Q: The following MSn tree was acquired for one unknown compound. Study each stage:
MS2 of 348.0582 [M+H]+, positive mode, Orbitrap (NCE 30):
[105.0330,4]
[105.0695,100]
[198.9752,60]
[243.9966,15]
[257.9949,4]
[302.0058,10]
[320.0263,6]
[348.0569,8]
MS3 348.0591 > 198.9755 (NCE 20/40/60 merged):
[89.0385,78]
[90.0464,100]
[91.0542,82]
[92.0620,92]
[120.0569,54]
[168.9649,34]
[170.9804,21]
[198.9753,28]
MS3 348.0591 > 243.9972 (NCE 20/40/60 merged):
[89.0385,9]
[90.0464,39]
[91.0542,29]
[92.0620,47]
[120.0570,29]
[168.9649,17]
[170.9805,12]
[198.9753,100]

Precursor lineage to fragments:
C17H19BrNO2+ -(C9H11NO)-> C8H8BrO+
C17H19BrNO2+ -(C8H8)-> C9H11BrNO2+
Formula	C17H18BrNO2
Smiles	Brc1cc(C)ccc1OCC(=O)NC(C)c1ccccc1
